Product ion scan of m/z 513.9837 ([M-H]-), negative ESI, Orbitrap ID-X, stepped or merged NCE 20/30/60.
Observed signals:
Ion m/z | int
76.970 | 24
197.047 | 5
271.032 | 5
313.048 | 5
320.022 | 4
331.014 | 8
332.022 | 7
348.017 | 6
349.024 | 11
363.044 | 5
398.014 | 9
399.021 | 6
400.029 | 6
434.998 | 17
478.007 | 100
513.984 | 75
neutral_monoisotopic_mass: 514.9921. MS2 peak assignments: 478.007 C20H11ClF2N3O5S-, 400.029 C19H9ClF2N3O3-, 399.021 C19H12ClN2O4S-. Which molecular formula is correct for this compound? C20H13Cl2F2N3O5S. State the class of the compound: Dibenzofurans. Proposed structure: CS(=O)(=O)Nc1ccc2oc3c(OC(F)F)ccc(C(=O)Nc4c(Cl)cncc4Cl)c3c2c1. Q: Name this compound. Oglemilast.
